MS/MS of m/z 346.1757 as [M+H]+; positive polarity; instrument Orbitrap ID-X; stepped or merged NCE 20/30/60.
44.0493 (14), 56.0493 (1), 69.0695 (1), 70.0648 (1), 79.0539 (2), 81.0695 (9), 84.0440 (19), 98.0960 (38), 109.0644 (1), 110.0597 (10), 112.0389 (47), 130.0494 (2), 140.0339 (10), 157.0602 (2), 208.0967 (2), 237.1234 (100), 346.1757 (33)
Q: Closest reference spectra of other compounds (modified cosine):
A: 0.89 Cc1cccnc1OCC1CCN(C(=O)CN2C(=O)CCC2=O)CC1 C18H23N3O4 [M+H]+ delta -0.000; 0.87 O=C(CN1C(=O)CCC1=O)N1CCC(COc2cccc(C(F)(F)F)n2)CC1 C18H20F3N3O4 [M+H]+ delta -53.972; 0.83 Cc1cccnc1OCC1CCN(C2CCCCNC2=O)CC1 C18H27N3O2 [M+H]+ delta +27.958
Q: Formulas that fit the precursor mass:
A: C15H27ClF3NO2 (+0.5 ppm), C14H27F3NO3P (+1.0 ppm), C18H23N3O4 (-1.3 ppm); 23 CHNOPSFCl formulas within 5 ppm
Q: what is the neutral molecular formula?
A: C18H23N3O4
Q: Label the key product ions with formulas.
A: 237.1234 C12H17N2O3+; 112.0389 C5H6NO2+; 98.0960 C6H12N+; 84.0440 C4H6NO+; 44.0493 C2H6N+
Q: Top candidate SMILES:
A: Cc1cc(OCC2CCCN(C(=O)CN3C(=O)CCC3=O)C2)ccn1
